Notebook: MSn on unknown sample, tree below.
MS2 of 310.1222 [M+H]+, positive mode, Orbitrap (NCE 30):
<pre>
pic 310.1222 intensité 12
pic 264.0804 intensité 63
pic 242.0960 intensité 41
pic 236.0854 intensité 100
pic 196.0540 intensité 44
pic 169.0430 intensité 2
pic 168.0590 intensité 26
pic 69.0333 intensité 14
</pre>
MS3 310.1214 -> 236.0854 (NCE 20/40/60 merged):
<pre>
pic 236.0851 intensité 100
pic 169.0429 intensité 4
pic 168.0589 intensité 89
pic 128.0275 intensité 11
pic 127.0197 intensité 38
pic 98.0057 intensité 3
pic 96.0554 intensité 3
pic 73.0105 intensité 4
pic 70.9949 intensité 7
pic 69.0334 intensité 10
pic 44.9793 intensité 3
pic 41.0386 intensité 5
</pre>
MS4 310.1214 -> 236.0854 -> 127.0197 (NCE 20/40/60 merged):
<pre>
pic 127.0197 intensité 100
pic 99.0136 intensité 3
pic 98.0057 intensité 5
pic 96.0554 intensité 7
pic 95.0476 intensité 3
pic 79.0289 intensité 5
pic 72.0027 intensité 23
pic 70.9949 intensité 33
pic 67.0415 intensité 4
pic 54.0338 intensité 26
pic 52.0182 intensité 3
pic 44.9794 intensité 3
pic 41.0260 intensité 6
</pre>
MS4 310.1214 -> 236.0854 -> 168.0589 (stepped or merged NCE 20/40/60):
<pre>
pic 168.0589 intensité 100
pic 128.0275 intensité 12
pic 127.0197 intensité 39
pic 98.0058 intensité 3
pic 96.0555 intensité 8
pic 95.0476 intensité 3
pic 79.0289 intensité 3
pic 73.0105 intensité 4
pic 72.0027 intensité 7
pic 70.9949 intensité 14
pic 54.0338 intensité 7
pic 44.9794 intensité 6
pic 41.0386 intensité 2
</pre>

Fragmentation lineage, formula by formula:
C14H20N3O3S+ -(C3H6O2)-> C11H14N3OS+ -(C7H9O)-> C4H5N3S+
C14H20N3O3S+ -(C3H6O2)-> C11H14N3OS+ -(C4H4O)-> C7H10N3S+
- Elemental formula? C14H19N3O3S
- Output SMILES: CCOC(=O)C(CC)Sc1ccc(NC(=O)C2CC2)nn1
